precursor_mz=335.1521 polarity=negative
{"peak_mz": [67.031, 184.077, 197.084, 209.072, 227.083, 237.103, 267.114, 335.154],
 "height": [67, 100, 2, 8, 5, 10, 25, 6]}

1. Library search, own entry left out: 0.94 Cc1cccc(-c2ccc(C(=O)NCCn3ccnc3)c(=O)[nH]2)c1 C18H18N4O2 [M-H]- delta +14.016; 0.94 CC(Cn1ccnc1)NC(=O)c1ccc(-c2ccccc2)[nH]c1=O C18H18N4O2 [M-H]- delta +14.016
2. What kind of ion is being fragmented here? [M-H]-
3. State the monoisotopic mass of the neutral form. 336.1586
4. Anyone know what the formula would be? C19H20N4O2
5. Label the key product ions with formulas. 267.114 C16H15N2O2-; 237.103 C15H13N2O-; 209.072 C13H9N2O-; 184.077 C12H10NO-; 67.031 C3H3N2-
6. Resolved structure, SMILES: Cc1cccc(-c2ccc(C(=O)NC(C)Cn3ccnc3)c(=O)[nH]2)c1
7. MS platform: Bruker timsTOF Pro 2
8. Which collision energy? 40 eV
9. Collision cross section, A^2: 191.2
